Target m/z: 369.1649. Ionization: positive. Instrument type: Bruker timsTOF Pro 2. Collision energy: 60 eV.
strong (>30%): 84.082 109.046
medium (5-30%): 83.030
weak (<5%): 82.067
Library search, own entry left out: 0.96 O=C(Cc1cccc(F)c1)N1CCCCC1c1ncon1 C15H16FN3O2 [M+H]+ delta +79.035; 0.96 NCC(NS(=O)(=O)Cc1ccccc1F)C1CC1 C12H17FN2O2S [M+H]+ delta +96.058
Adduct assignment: [M+H]+
Q: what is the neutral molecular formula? C18H25FN2O3S
What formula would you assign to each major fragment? 109.046 C7H6F+, 84.082 C5H10N+
What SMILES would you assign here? O=C(Cc1ccc(F)cc1)N1CCCC(S(=O)(=O)NC2CCCC2)C1
